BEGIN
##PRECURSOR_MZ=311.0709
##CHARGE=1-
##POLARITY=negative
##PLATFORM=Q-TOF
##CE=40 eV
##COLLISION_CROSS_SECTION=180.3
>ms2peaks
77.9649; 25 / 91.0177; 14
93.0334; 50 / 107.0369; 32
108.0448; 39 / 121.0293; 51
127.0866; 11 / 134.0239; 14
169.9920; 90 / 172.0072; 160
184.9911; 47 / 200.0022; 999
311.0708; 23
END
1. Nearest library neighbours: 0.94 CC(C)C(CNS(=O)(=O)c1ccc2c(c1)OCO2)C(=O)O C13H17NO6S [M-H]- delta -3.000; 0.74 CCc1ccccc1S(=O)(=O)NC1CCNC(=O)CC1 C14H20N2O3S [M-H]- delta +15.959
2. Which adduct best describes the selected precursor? [M-H]-
3. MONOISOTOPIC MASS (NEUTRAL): 312.0780
4. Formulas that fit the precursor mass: C13H16N2O5S (+0.6 ppm), C7H14F5N4O2P (+2.3 ppm), C8H17ClF4N4S (-5.4 ppm), C9H18ClN4O4P (+8.8 ppm); 72 CHNOPSFCl formulas within 10 ppm
5. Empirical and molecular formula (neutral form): C13H16N2O5S
6. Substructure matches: lactam; sulfonamide; benzene ring
7. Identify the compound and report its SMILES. CC1NC(=O)CCC1NS(=O)(=O)c1ccc2c(c1)OCO2
